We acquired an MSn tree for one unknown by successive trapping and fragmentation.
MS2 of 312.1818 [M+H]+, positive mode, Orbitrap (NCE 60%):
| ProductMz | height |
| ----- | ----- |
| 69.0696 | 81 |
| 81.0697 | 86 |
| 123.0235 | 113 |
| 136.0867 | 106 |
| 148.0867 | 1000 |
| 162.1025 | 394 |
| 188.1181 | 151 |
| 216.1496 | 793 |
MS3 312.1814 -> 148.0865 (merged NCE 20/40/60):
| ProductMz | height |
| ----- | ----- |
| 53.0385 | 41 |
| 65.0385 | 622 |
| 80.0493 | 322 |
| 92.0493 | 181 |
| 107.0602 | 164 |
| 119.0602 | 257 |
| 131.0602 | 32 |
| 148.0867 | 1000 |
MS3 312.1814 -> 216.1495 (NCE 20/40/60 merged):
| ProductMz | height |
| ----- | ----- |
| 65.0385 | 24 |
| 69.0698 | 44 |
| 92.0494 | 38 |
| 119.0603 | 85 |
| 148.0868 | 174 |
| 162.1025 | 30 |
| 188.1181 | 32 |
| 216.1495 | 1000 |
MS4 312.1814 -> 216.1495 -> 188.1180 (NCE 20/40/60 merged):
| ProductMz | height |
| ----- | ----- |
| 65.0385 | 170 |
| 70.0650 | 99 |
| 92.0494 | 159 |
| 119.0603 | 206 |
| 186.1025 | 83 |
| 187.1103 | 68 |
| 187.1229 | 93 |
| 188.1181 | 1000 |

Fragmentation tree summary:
C17H22N5O+ -(C9H12N2O)-> C8H10N3+
C17H22N5O+ -(C4H4N2O)-> C13H18N3+ -(C2H4)-> C11H14N3+
Question: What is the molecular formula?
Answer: C17H21N5O
Question: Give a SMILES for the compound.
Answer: O=c1ccncn1CC1CCN(c2ncnc3c2CCC3)CC1
